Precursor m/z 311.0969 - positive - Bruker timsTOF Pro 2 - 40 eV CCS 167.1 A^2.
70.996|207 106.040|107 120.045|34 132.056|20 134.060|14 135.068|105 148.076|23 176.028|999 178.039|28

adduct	[M+H]+
formula	C16H14N4OS
smiles	c1cnc(-c2nc(CN3CCOc4ccccc43)cs2)nc1
